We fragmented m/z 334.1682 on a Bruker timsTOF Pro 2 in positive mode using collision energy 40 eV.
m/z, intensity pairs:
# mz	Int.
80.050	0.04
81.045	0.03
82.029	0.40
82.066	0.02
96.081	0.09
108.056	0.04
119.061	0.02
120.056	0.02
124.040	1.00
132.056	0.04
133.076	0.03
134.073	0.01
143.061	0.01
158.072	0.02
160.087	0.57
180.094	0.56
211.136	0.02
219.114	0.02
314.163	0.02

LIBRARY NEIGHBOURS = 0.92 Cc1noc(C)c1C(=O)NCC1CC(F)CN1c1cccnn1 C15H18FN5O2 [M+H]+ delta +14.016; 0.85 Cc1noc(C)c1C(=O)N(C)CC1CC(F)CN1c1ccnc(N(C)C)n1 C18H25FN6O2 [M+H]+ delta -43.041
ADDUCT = [M+H]+
CANDIDATE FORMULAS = C16H20FN5O2 (+2.5 ppm), C15H28ClN3OS (-9.7 ppm), C18H23NO5 (+9.9 ppm); 38 CHNOPSFCl formulas within 10 ppm
FORMULA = C16H20FN5O2
PRECURSOR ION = C16H21FN5O2+
FRAGMENTS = 180.094 C9H11FN3+, 160.087 C9H10N3+, 124.040 C6H6NO2+
SMILES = Cc1noc(C)c1C(=O)N(C)CC1CC(F)CN1c1cccnn1
